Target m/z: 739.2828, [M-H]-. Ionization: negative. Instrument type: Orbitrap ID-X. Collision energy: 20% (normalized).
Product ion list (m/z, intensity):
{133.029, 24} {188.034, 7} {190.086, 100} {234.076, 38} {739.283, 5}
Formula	C37H48N4O8S2
Fragments	190.086 C11H12NO2-, 133.029 C8H5O2-
Class	Amino acids, peptides, and analogues
Groups	carboxylic acid; amide; phenol; aniline nitrogen; sulfonamide; thioether; benzene ring
Smiles	CCCCC1(CCCC)CN(c2ccccc2)c2cc(SC)c(OCC(=O)NC(C(=O)NC(CC)C(=O)O)c3ccc(O)cc3)cc2S(=O)(=O)N1
Name	Odevixibat
